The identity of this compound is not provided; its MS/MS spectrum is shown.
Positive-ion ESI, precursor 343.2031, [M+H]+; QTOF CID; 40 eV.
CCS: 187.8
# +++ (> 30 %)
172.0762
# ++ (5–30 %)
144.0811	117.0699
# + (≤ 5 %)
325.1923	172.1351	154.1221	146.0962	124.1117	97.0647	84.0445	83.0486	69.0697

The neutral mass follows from [M+H]+ as 343.2031 - 1.0073 = 342.1958 Da.
Of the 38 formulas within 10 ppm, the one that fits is C20H26N2O3 (+4.3 ppm, RDBE 9).
Formulas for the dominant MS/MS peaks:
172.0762 C11H10NO+, loss of C9H17NO2
146.0962 C10H12N+, loss of C10H15NO3
144.0811 C10H10N+, loss of C10H17NO3
97.0647 C6H9O+, loss of C14H18N2O2
Confirmed: Cc1ccc2[nH]c(C(=O)N3CC(C)OC4(CCOCC4)C3)cc2c1C (C20H26N2O3).
